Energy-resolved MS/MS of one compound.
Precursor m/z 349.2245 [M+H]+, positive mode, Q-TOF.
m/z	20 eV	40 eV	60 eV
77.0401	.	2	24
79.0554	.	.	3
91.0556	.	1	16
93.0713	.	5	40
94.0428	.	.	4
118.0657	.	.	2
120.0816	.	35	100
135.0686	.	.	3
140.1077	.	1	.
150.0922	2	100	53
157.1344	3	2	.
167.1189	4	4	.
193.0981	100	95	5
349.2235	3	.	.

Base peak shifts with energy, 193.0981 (C10H13N2O2+) first, then 120.0816 (C8H10N+) at the top of the ramp.
- Dominant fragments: 193.0981 C10H13N2O2+, 150.0922 C9H12NO+, 120.0816 C8H10N+, 91.0556 C7H7+
- What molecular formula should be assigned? C18H28N4O3
- Predicted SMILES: COc1c(C)cnc(CNC(=O)NCCC(=O)NC2CCCC2)c1C
